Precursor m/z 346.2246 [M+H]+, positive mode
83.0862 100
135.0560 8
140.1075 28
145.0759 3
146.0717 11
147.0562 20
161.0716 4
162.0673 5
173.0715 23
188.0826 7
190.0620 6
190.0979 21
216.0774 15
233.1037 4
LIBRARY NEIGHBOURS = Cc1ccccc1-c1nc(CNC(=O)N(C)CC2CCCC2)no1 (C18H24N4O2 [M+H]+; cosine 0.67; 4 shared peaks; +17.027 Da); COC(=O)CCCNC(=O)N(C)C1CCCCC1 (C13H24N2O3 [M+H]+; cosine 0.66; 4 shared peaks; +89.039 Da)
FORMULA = C18H27N5O2
RDBE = 8
SMILES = CN(C(=O)N1CCN(c2ncccc2C(N)=O)CC1)C1CCCCC1
NAME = 4-(3-carbamoylpyridin-2-yl)-N-cyclohexyl-N-methylpiperazine-1-carboxamide
INSTRUMENT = Bruker timsTOF Pro 2
COLLISION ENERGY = 40 eV
CCS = 188.0
